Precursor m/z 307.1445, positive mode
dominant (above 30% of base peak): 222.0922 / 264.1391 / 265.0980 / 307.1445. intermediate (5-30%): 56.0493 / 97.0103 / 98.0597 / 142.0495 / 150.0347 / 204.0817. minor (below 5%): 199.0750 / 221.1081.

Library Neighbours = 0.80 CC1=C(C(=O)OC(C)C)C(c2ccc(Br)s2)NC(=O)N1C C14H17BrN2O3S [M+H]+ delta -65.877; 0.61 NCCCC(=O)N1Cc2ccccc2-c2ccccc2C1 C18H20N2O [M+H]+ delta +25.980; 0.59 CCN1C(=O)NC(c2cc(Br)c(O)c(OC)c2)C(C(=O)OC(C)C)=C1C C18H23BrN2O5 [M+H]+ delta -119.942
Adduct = [M+H]+
Formula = C16H19FN2O3
Precursor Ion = C16H20FN2O3+
Fragments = 265.0980 C13H14FN2O3+; 264.1391 C15H19FNO2+; 222.0922 C12H13FNO2+
Neutral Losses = C3H6 (propene) to 265.0980; CHNO (isocyanic acid) to 264.1391
Groups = ester; urea; benzene ring; aryl fluoride
Smiles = CC1=C(C(=O)OC(C)C)C(c2ccccc2F)NC(=O)N1C
Instrument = Orbitrap ID-X
Collision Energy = NCE 20%
